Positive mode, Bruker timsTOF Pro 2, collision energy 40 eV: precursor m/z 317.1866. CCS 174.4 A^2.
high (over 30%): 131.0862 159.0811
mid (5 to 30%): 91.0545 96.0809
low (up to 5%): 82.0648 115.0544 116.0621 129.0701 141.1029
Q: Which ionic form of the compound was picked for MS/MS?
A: [M+H]+
Q: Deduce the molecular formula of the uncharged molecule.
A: C18H24N2O3
Q: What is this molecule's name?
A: 2-[3-hydroxy-1-(5,6,7,8-tetrahydronaphthalene-1-carbonyl)piperidin-3-yl]acetamide
Q: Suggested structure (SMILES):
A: C(C(N)=O)C1(O)CCCN(C(=O)c2cccc3c2CCCC3)C1
